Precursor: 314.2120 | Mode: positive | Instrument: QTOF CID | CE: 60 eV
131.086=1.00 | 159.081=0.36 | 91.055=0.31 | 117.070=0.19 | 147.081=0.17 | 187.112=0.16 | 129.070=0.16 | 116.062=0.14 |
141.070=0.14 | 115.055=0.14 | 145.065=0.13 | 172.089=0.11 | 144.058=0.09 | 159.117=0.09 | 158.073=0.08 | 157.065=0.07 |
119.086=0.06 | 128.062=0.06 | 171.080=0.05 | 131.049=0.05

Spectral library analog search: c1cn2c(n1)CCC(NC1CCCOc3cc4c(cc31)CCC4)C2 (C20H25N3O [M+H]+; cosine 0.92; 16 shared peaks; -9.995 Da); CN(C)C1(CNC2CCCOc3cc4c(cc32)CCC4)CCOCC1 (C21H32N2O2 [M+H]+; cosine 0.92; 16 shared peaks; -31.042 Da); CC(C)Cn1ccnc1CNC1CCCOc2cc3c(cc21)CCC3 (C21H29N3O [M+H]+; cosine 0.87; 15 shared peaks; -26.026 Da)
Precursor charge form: [M+H]+
Deduce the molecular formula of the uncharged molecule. C20H27NO2
Q: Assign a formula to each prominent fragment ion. 187.112 C13H15O+, 159.081 C11H11O+, 147.081 C10H11O+, 131.086 C10H11+, 129.070 C10H9+, 117.070 C9H9+, 116.062 C9H8+, 91.055 C7H7+
Suggested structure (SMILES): c1c2c(cc3c1OCCCC3NC1CC3OCCCC13)CCC2
